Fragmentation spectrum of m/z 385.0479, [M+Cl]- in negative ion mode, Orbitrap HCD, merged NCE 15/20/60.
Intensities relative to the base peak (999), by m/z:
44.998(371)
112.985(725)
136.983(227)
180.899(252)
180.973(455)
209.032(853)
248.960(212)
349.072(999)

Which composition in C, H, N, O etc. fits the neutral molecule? C16H10F4N4O
Suggested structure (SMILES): O=C(Nc1ccncc1)c1cnn(-c2ccccc2F)c1C(F)(F)F
